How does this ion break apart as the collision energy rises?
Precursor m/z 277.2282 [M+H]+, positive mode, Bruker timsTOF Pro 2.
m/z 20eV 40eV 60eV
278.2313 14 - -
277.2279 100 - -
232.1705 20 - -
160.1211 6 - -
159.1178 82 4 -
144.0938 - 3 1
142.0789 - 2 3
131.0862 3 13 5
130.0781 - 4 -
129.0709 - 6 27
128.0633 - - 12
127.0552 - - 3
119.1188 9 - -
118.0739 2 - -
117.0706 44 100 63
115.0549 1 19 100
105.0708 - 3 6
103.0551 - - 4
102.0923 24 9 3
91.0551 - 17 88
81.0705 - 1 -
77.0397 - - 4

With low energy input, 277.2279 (C17H29N2O+) is the prominent product ion; with high energy input, 115.0549 (C9H7+) is.
{"fragments": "232.1705 C15H22NO+, 159.1178 C12H15+, 131.0862 C10H11+, 129.0709 C10H9+, 128.0633 C10H8+, 117.0706 C9H9+, 115.0549 C9H7+, 102.0923 C5H12NO+", "formula": "C17H28N2O", "smiles": "CN(C)CC(O)CNC1CC(c2ccccc2)C1(C)C", "name": "1-[(2,2-dimethyl-3-phenylcyclobutyl)amino]-3-(dimethylamino)propan-2-ol"}
